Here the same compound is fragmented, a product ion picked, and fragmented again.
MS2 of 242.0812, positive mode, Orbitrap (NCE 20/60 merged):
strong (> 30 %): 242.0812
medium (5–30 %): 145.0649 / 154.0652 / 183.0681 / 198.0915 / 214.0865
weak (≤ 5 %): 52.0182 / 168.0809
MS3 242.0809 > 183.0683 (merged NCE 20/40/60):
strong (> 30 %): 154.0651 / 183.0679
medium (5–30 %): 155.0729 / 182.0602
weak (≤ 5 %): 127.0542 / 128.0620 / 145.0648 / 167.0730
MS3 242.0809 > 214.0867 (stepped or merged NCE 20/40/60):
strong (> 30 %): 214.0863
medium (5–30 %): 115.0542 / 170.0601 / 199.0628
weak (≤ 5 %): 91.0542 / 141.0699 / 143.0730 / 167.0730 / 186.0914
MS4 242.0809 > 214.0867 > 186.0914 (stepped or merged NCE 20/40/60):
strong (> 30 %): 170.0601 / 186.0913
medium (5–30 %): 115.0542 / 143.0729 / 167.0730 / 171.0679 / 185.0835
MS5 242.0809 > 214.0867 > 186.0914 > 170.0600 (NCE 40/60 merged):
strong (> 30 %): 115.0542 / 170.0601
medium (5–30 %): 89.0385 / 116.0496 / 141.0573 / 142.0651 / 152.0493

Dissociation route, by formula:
C14H12NO3+ -(C2H3O2)-> C12H9NO+
C14H12NO3+ -(CO)-> C13H12NO2+ -(CO)-> C12H12NO+ -(CH4)-> C11H8NO+
ADDUCT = [M+H]+
FORMULA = C14H11NO3
SMILES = O=C(O)c1cncc(-c2ccc3c(c2)CCO3)c1
